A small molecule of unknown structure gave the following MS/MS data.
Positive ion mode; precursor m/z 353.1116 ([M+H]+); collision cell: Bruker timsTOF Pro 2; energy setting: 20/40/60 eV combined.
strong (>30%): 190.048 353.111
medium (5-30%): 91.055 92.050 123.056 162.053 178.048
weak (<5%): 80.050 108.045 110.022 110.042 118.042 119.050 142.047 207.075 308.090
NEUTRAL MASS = 352.1035
PRECURSOR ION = C17H16F3N2O3+
FORMULA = C17H15F3N2O3
RDBE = 10
SMILES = O=C(NCc1cccnc1OCC(F)(F)F)C1Cc2ccccc2O1
NAME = N-{[2-(2,2,2-trifluoroethoxy)pyridin-3-yl]methyl}-2,3-dihydro-1-benzofuran-2-carboxamide
